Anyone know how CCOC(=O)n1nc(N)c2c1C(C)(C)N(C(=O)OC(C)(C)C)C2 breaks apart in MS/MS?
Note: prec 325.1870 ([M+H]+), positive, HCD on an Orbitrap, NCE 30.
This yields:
>30%: 124.086 [C6H10N3+], 197.103 [C8H13N4O2+], 269.124 [C11H17N4O4+]. 5-30%: 96.055 [C4H6N3+], 136.087 [C7H10N3+], 153.113 [C7H13N4+], 225.134 [C10H17N4O2+], 241.093 [C9H13N4O4+].
